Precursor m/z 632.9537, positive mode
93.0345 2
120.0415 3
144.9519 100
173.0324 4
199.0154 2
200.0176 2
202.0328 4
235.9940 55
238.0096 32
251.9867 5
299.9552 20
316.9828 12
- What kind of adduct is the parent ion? [2M+H]+
- Top-ranked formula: C11H9ClN2O3S2
- Putative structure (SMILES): NS(=O)(=O)c1ccc(NC(=O)c2sccc2Cl)cc1
- Which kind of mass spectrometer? Bruker timsTOF Pro 2
- Collision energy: 60 eV
- CCS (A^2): 223.0
